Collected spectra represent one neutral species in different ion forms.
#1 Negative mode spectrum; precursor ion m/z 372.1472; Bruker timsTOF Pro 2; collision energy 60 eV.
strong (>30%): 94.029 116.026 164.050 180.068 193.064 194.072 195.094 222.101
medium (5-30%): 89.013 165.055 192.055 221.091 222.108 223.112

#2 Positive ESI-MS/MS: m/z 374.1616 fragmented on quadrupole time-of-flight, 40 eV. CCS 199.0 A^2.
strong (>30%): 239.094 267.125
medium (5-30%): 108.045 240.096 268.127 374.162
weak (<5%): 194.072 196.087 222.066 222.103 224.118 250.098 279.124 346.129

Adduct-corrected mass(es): 373.1545 from 372.1472 as [M-H]-, 373.1543 from 374.1616 as [M+H]+.
FORMULA	C21H19N5O2
FRAGMENTS	from the [M-H]- precursor, 194.072 C12H8N3-, 192.055 C12H6N3-, 94.029 C5H4NO-
SMILES	CCn1ncc2c(C(=O)NCc3ccc(O)nc3)cc(-c3ccccc3)nc21
NAME	1-ethyl-N-[(6-hydroxypyridin-3-yl)methyl]-6-phenyl-1H-pyrazolo[3,4-b]pyridine-4-carboxamide
